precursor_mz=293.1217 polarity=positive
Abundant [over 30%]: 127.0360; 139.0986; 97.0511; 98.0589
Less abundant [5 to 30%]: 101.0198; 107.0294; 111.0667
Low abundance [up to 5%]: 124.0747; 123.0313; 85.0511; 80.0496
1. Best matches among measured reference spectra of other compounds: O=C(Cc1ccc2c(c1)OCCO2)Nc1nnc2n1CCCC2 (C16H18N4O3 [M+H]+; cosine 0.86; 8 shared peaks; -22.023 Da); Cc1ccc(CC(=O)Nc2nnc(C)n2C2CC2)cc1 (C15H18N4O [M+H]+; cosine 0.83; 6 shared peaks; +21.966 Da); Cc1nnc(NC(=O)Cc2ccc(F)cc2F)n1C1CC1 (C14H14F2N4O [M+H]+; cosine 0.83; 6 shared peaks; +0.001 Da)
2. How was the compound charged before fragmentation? [M+H]+
3. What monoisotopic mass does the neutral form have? 292.1136
4. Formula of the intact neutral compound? C14H14F2N4O
5. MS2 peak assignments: 127.0360 C7H5F2+; 111.0667 C4H7N4+; 107.0294 C7H4F+; 97.0511 C3H5N4+
6. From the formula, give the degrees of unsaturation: 9
7. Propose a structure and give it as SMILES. O=C(Cc1ccc(F)c(F)c1)Nc1nnc2n1CCCC2
8. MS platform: Bruker timsTOF Pro 2
9. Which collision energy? 60 eV
10. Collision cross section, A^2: 165.2
